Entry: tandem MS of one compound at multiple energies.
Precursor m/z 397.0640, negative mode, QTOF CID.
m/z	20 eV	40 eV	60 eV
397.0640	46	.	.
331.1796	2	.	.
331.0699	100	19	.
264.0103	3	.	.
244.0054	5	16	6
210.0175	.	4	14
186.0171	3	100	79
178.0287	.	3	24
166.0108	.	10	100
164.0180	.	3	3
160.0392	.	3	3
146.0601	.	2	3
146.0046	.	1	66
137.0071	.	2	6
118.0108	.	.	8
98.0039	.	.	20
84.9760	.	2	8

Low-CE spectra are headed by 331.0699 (C17H10F3N2O2-); high-CE spectra are headed by 166.0108 (C8H2F2NO-).
Precursor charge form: [M-H]-
Determine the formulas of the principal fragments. 331.0699 C17H10F3N2O2-; 244.0054 C10H5F3NOS-; 210.0175 C10H3F3NO-; 186.0171 C8H3F3NO-; 178.0287 C7H4F4N-; 166.0108 C8H2F2NO-; 98.0039 C7N-
What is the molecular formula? C18H14F4N2O2S
Which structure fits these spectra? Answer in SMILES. O=C(Nc1cc(C(F)(F)F)ccc1F)C1CSCN1C(=O)c1ccccc1
